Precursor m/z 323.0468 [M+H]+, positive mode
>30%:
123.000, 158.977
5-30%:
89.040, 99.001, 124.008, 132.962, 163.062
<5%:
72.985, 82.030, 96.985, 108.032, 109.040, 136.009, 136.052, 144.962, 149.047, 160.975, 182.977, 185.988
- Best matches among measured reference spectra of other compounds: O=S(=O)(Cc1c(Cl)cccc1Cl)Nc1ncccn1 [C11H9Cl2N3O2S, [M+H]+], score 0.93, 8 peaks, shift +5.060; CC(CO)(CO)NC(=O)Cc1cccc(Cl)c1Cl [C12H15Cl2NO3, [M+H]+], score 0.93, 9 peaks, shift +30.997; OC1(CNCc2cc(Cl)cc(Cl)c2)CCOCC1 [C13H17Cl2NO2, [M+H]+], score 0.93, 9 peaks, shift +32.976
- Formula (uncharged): C14H12Cl2N4O
- Assign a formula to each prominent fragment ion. 158.977 C7H5Cl2+, 124.008 C7H5Cl+, 123.000 C7H4Cl+
- Which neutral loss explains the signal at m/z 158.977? C7H8N4O
- Best-matching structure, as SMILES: Cc1noc2ncnc(N(C)Cc3cccc(Cl)c3Cl)c12
- Which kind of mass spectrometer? Bruker timsTOF Pro 2
- CE: 60 eV
- Collision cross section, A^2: 168.2
